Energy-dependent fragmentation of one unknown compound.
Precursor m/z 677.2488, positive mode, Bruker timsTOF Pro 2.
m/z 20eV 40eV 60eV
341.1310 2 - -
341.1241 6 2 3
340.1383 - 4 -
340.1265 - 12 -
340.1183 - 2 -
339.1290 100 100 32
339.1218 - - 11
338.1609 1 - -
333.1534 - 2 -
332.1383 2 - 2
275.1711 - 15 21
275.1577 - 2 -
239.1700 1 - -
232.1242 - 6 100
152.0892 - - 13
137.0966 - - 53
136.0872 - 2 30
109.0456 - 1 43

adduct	[2M+H]+
formula	C15H19FN4O2S
name	N-[(5-cyclopropyl-4-methyl-4H-1,2,4-triazol-3-yl)methyl]-1-(2-fluorophenyl)-N-methylmethanesulfonamide
smiles	CN(Cc1nnc(C2CC2)n1C)S(=O)(=O)Cc1ccccc1F
